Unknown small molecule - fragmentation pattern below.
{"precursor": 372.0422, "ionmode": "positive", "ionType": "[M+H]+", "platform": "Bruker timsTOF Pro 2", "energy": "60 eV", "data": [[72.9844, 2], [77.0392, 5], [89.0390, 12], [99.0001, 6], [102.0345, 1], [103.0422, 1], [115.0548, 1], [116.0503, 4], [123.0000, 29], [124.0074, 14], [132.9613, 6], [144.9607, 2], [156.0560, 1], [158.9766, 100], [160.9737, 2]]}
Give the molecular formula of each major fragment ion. 158.9766 C7H5Cl2+; 124.0074 C7H5Cl+; 123.0000 C7H4Cl+; 89.0390 C7H5+; 77.0392 C6H5+. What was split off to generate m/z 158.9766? C10H7N5O. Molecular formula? C17H11Cl2N5O. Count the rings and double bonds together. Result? 14. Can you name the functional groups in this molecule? benzene ring, pyrazole, aryl chloride. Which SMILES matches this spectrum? O=c1c2cnn(-c3ccccc3)c2nnn1Cc1cc(Cl)ccc1Cl.
